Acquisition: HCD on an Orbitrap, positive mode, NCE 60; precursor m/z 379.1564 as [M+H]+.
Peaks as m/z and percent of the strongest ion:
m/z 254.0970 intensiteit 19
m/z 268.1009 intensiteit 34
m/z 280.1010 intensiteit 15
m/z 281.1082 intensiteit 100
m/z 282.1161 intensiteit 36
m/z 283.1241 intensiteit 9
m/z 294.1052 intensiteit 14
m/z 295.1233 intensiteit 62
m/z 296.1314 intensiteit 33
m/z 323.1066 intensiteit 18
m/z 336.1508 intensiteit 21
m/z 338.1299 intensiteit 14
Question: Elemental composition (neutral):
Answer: C24H18N4O
Question: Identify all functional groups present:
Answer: lactam, nitrile, benzene ring, indole
Question: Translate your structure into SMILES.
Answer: Cn1c2ccccc2c2c3c(c4c5ccccc5n(CCC#N)c4c21)CNC3=O
